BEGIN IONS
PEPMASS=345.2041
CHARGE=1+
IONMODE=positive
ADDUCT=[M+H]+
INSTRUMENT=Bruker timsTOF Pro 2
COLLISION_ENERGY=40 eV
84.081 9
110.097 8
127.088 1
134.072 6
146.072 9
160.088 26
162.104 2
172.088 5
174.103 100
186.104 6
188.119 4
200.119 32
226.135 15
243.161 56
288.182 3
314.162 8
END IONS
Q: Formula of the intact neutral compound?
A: C17H24N6O2
Q: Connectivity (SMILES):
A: CNC(=O)NC(=O)C(C)N1CCCN(c2nc3ccccc3[nH]2)CC1
